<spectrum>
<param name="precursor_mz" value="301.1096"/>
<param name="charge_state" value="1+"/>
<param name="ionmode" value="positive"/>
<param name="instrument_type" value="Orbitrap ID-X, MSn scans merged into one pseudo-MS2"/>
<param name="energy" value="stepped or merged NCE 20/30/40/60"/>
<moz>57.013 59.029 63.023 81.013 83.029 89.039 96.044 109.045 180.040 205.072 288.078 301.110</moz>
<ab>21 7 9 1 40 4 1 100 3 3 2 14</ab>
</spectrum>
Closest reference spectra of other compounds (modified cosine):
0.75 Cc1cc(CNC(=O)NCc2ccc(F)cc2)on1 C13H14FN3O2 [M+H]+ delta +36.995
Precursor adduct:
[M+H]+
Mass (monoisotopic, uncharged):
300.1023
Give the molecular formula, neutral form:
C15H13FN4O2
Main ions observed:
109.045 C7H6F+, 89.039 C7H5+
SMILES:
CN(Cc1ccccc1F)C(=O)c1cccn2c(=O)[nH]nc12
